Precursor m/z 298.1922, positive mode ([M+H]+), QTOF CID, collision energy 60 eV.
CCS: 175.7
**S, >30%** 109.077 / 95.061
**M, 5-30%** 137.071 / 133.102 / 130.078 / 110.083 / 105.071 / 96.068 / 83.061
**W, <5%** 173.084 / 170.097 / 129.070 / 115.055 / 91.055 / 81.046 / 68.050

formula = C18H23N3O
smiles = c12c(C)cc(C)cc1CCN(C(=O)CCc1cncn1C)C2
